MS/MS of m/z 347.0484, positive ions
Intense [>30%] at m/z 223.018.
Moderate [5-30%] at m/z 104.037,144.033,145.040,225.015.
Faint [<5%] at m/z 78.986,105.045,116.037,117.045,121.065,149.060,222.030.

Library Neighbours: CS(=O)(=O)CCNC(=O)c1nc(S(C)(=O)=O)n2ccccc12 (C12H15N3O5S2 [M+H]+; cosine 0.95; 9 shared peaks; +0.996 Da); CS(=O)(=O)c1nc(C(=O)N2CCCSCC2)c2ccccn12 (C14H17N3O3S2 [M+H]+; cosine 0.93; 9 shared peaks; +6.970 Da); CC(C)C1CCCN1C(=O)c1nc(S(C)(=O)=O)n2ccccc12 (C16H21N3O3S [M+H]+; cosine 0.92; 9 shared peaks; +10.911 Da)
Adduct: [M+H]+
Formula: C11H14N4O5S2
Rdbe: 7
Smiles: CS(=O)(=O)c1nc(C(=O)NCCS(N)(=O)=O)c2ccccn12
Instrument: Bruker timsTOF Pro 2
Collision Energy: 40 eV
Ccs: 176.9
